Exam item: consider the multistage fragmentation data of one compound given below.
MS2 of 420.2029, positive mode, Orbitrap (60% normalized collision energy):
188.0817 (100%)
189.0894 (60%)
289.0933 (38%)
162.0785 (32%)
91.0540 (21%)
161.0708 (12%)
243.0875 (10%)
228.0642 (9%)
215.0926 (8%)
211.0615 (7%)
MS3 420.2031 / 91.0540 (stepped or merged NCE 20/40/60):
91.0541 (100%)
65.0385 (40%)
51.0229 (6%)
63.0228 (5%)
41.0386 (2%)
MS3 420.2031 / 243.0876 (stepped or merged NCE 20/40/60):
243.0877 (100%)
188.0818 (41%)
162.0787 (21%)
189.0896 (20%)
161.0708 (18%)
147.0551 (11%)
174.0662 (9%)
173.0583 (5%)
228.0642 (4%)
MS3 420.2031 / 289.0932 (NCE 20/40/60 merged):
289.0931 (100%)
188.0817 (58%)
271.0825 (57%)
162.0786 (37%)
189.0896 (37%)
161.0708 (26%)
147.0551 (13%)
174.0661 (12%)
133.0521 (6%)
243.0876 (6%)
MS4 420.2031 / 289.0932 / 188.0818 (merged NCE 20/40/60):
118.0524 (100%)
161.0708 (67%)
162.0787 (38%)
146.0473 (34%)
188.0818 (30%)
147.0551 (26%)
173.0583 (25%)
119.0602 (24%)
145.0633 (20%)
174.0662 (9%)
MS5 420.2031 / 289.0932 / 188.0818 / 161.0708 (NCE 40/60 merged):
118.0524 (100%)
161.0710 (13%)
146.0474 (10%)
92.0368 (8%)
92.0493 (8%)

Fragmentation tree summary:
C23H26N5O3+, minus C16H19N5O3 gives C7H7+
C23H26N5O3+, minus C11H15NO gives C12H11N4O2+
Anyone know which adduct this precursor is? [M+H]+. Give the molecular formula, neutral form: C23H25N5O3. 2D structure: COc1ccc(N2CCn3c2nnc(C(=O)NC(C)CCc2ccccc2)c3=O)cc1.
